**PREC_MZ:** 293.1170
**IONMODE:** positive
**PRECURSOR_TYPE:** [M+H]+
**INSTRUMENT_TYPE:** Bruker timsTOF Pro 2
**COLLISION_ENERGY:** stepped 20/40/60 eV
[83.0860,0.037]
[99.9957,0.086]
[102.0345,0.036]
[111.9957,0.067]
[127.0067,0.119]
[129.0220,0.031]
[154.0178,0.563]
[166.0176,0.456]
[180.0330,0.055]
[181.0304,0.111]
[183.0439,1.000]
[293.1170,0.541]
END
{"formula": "C14H17ClN4O", "smiles": "C=C(C)CC(C)C(=O)NCc1nnc2c(Cl)cccn12"}
